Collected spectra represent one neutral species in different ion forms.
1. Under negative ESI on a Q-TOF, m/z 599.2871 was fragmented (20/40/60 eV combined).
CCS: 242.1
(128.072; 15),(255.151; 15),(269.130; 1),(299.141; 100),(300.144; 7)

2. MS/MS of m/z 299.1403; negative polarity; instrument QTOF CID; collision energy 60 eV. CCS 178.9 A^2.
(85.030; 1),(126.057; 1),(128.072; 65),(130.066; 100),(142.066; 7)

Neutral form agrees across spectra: 300.1472 from 599.2871 as [2M-H]-, 300.1476 from 299.1403 as [M-H]-.
FORMULA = C17H20N2O3
FRAGMENTS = from the [2M-H]- precursor, 299.141 C17H19N2O3-, 255.151 C16H19N2O-, 128.072 C6H10NO2-
SMILES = Cc1cn(CC(=O)N2CCC(C)(C(=O)O)C2)c2ccccc12
NAME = 3-methyl-1-[2-(3-methyl-1H-indol-1-yl)acetyl]pyrrolidine-3-carboxylic acid
